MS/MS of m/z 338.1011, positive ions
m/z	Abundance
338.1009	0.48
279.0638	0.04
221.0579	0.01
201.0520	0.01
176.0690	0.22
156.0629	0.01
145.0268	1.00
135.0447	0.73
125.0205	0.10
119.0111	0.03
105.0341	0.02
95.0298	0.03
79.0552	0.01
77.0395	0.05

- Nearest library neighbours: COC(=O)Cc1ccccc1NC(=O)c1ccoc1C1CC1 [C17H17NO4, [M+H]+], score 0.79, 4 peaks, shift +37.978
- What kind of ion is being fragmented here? [M+H]+
- Monoisotopic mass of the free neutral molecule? 337.0926
- Possible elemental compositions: C12H18ClF2N5S (-0.4 ppm), C17H14F3NO3 (+3.7 ppm), C14H19Cl2F2N3 (+4.2 ppm), C7H21ClFN7OS2 (+4.9 ppm); 80 CHNOPSFCl formulas within 10 ppm
- What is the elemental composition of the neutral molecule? C17H14F3NO3
- Structure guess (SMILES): CN(Cc1cc(F)c(F)c(F)c1)C(=O)Cc1ccc2c(c1)OCO2
- Name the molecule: 2-(1,3-dioxaindan-5-yl)-N-methyl-N-[(3,4,5-trifluorophenyl)methyl]acetamide
- Which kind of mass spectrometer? Bruker timsTOF Pro 2
- Collision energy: stepped 20/40/60 eV
